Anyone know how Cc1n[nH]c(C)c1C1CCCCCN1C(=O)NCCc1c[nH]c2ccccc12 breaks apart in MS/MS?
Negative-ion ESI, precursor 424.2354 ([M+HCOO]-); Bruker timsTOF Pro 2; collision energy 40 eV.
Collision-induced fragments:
+++, 30-100%	159.093 [C10H11N2-] 378.228 [C22H28N5O-]
++, 5-30%	218.130 [C12H16N3O-] 235.156 [C12H19N4O-]
+, 0-5%	379.238 [C22H29N5O-]
